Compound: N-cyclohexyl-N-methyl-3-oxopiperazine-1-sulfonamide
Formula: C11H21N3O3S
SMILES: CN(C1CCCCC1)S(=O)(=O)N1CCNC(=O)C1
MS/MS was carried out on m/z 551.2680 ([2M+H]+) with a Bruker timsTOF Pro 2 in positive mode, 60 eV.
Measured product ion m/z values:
99.055 999 C4H7N2O+
101.071 816 C4H9N2O+
73.076 598 C3H9N2+
135.022 268 C3H7N2O2S+
194.060 235 C5H12N3O3S+
83.086 88 C6H11+
71.061 87 C3H7N2+
